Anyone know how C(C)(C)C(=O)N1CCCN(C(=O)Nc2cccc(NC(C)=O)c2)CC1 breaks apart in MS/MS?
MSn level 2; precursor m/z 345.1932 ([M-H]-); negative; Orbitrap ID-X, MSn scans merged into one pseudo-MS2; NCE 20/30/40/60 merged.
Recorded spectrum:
strong (>30%): 41.9984 [CNO-] 70.0661 [C4H8N-] 86.0610 [C4H8NO-] 133.0407 [C7H5N2O-] 175.0513 [C9H7N2O2-]
medium (5-30%): 169.1340 [C9H17N2O-] 345.1925 [C18H25N4O3-]
weak (<5%): 68.0505 [C4H6N-]
